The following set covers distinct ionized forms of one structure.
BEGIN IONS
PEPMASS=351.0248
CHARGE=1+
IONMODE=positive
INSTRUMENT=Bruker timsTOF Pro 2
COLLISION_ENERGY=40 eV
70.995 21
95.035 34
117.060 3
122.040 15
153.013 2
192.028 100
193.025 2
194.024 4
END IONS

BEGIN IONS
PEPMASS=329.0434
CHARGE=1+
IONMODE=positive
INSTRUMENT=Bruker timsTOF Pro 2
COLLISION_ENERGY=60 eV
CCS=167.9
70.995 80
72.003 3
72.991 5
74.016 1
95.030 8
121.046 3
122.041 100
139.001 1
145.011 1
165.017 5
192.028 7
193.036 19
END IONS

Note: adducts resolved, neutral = 328.0356 from 351.0248 as [M+Na]+; 328.0361 from 329.0434 as [M+H]+.
Formula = C13H13FN2O3S2
Fragments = from the [M+H]+ precursor, 192.028 C10H7FNS+, 95.030 C6H4F+
Smiles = CC(C(N)=O)S(=O)(=O)Cc1csc(-c2ccc(F)cc2)n1
